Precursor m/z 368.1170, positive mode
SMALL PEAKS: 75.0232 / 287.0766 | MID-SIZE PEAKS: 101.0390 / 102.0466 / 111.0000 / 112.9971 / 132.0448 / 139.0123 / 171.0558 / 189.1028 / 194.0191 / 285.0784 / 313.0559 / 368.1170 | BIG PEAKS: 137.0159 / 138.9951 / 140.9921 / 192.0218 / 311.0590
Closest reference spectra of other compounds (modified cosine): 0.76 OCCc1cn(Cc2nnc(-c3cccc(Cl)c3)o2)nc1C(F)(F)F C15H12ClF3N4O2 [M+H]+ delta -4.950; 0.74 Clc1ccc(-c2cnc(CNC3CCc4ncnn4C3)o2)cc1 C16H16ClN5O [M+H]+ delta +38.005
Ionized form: [M+H]+
Formulas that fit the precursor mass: C20H18ClN3O2 (+2.6 ppm), C15H18FN5O3S (-4.7 ppm), C15H18ClF4N3O (+6.2 ppm); 109 CHNOPSFCl formulas within 10 ppm
What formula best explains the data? C20H18ClN3O2
Composition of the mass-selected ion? C20H19ClN3O2+
Fragment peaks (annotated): 311.0590 C17H12ClN2O2+; 285.0784 C16H14ClN2O+; 192.0218 C10H7ClNO+; 189.1028 C11H13N2O+; 171.0558 C10H7N2O+; 132.0448 C8H6NO+; 111.0000 C6H4Cl+; 75.0232 C6H3+
How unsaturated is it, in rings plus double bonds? 13
Name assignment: 2-({[5-(2-chlorophenyl)-1,3-oxazol-2-yl]methyl}amino)-N-(prop-2-en-1-yl)benzamide
Give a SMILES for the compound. C=CCNC(=O)c1ccccc1NCc1ncc(-c2ccccc2Cl)o1
Instrument: Bruker timsTOF Pro 2
Which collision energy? 20/40/60 eV combined
Collision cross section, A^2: 190.4
